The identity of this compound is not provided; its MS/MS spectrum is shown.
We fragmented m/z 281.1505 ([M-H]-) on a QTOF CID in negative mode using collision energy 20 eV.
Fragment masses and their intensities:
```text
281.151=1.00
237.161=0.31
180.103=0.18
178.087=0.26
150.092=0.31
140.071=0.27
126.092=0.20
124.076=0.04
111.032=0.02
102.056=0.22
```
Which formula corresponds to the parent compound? C14H22N2O4
Functional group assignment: carboxylic acid, amide, lactam
Elucidated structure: CCN(CC(=O)O)C(=O)C1CC(=O)N(C2CCCC2)C1
Annotated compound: 2-[1-(1-cyclopentyl-5-oxopyrrolidin-3-yl)-N-ethylformamido]acetic acid
